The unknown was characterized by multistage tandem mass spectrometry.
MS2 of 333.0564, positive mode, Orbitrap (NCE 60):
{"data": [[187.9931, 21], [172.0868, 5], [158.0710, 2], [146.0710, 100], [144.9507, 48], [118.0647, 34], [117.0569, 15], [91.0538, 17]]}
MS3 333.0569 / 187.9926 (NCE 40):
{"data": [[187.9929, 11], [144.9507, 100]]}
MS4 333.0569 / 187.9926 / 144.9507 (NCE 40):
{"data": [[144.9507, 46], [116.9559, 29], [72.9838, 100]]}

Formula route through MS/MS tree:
C15H14ClN4OS+, minus C8H7N3 gives C7H7ClNOS+, minus C2H5N gives C5H2ClOS+
{"adduct": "[M+H]+", "formula": "C15H13ClN4OS", "smiles": "n1(CCNC(=O)c2ccc(Cl)s2)ccc(-c2ccncc2)n1"}
